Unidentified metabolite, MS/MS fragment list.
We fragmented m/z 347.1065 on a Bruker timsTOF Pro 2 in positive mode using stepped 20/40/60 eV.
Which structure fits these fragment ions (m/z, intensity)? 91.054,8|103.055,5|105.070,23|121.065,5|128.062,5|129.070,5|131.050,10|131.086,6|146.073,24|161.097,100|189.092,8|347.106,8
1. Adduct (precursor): [M+H]+
2. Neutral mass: 346.0987
3. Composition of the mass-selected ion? C17H19N2O4S+
4. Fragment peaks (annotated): 161.097 C11H13O+, 146.073 C10H10O+, 105.070 C8H9+
5. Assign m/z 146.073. C10H10O+
6. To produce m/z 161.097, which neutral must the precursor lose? C6H6N2O3S
7. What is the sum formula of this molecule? C17H18N2O4S
8. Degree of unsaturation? 10
9. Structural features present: carboxylic acid; amide; methoxy; benzene ring; thiazole
10. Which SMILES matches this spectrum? COc1cc(C2(C(=O)NCc3nc(C(=O)O)cs3)CC2)ccc1C
11. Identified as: 2-({[1-(3-methoxy-4-methylphenyl)cyclopropyl]formamido}methyl)-1,3-thiazole-4-carboxylic acid
